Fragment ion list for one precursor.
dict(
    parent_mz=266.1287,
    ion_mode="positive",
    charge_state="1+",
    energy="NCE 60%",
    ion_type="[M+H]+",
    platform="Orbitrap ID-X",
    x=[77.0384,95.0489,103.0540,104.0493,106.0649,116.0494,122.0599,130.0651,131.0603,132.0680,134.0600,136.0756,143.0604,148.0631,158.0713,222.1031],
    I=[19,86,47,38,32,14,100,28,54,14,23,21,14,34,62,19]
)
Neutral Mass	265.1215
Precursor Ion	C16H16N3O+
Fragments	222.1031 C14H12N3+, 158.0713 C9H8N3+, 143.0604 C9H7N2+, 122.0599 C7H8NO+, 106.0649 C7H8N+, 104.0493 C7H6N+, 95.0489 C6H7O+, 77.0384 C6H5+
Diagnostic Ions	77.0384 = phenyl
Formula	C16H15N3O
Rdbe	11
Groups	methoxy; aniline nitrogen; benzene ring; pyrazole
Smiles	c1cc(Nc2ccn(-c3ccccc3)n2)ccc1OC
